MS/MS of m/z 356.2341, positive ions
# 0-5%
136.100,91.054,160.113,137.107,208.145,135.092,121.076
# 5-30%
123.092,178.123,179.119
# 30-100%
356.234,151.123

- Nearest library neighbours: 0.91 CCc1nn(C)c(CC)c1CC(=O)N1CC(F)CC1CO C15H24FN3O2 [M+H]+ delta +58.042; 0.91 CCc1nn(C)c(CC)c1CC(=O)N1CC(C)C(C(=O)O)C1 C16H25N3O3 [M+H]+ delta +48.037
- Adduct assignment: [M+H]+
- How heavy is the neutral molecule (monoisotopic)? 355.2260
- Possible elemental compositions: C12H31FN7O2P (+2.1 ppm), C21H29N3O2 (+2.4 ppm), C11H30FN9OS (-2.8 ppm), C15H31F2N3O4 (-4.1 ppm), C15H34ClN3O4 (+8.6 ppm); 31 CHNOPSFCl formulas within 10 ppm
- Formula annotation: C21H29N3O2
- Fragment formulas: 178.123 C11H16NO+, 151.123 C9H15N2+, 123.092 C7H11N2+
- Top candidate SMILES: CCc1nn(C)c(CC)c1CC(=O)N1CCC(CO)(c2ccccc2)C1
- Instrument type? Bruker timsTOF Pro 2
- Collision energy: 20/40/60 eV combined
- Collision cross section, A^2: 193.5
